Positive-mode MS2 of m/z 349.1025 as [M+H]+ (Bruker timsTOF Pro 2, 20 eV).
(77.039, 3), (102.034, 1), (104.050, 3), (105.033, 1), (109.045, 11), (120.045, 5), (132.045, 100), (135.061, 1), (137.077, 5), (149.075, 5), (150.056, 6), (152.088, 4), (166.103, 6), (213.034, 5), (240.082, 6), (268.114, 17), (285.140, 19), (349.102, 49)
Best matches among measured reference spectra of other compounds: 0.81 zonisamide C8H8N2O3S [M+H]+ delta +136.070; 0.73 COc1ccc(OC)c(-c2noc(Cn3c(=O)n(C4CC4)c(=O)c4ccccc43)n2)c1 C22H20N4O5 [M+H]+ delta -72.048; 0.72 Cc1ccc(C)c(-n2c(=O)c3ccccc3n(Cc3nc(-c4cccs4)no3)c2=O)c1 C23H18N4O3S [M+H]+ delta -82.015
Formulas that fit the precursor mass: C19H21ClO2S (+0.4 ppm), C17H17FN2O3S (+2.4 ppm), C13H23ClF2O4S (-6.2 ppm); 107 CHNOPSFCl formulas within 10 ppm
Assigned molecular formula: C17H17FN2O3S
Main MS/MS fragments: 152.088 C9H11FN+; 137.077 C9H10F+; 132.045 C8H6NO+; 120.045 C7H6NO+; 109.045 C7H6F+
What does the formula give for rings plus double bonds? 10
Which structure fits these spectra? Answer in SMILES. O=S(=O)(Cc1noc2ccccc12)NCCCc1cccc(F)c1
